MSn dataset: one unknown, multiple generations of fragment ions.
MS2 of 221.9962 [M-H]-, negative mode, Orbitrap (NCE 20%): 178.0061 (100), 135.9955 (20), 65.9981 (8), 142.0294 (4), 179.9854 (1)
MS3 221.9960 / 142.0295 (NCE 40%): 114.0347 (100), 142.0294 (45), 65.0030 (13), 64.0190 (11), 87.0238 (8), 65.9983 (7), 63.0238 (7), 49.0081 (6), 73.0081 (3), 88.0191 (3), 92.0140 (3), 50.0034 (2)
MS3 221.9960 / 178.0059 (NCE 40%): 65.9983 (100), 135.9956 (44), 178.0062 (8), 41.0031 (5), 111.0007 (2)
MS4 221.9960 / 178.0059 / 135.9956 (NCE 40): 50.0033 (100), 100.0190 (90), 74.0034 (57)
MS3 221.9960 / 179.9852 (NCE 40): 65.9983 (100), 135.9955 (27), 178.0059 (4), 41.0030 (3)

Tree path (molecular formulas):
C10H5ClNO3-, minus CHClO2 gives C9H4NO-
C10H5ClNO3-, minus CO2 gives C9H5ClNO-, minus C2H2O gives C7H3ClN-
C10H5ClNO3-, minus C2H2O gives C8H3ClNO2-
Formula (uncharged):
C10H6ClNO3
SMILES:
O=C(O)c1cnoc1-c1ccc(Cl)cc1
Best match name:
5-(4-chlorophenyl)-1,2-oxazole-4-carboxylic acid
